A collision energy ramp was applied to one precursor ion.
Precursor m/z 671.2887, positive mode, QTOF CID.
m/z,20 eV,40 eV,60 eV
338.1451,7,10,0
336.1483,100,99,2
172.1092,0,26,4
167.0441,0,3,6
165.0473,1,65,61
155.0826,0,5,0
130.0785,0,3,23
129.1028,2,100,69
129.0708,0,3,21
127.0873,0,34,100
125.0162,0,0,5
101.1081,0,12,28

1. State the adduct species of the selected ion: [2M+H]+
2. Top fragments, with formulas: 172.1092 C7H14N3O2+, 165.0473 C10H10Cl+, 130.0785 C10H10+, 129.1028 C6H13N2O+, 129.0708 C10H9+, 127.0873 C6H11N2O+, 101.1081 C5H13N2+
3. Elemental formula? C17H22ClN3O2
4. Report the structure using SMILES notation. CCN1CCN(C(=O)NC2CC(c3ccc(Cl)cc3)C2)CC1=O
